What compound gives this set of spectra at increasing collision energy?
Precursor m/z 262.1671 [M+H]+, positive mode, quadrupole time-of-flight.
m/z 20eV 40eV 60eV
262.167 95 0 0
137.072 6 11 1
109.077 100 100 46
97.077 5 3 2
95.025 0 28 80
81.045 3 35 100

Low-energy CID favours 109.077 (C6H9N2+), whereas high-energy CID favours 81.045 (C4H5N2+).
1. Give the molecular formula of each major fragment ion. 137.072 C7H9N2O+, 109.077 C6H9N2+, 95.025 C4H3N2O+, 81.045 C4H5N2+
2. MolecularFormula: C13H19N5O
3. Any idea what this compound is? N-[(1-ethyl-1H-imidazol-2-yl)methyl]-1-(propan-2-yl)-1H-pyrazole-3-carboxamide
4. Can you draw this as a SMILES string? CCn1ccnc1CNC(=O)c1ccn(C(C)C)n1
